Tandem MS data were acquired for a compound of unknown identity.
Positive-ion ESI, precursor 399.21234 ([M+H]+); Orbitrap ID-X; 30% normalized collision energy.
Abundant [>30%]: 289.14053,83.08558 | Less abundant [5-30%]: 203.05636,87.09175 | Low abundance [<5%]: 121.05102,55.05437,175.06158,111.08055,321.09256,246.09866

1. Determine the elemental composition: C20H26N6O3
2. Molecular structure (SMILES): O=C(CCc1nc(-c2ncccn2)no1)N1CCN(C(=O)C2CCCCC2)CC1
